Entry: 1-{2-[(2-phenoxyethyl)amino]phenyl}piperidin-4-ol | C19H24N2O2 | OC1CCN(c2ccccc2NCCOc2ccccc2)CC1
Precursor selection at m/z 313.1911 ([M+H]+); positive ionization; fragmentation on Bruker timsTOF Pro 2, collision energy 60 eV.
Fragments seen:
173.1078:36 159.0921:16 147.0922:31 146.0856:21 145.0769:33 133.0769:73 132.0686:42 131.0620:37 130.0659:18 119.0614:100 118.0532:20 92.0504:24
Ion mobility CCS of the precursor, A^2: 170.6
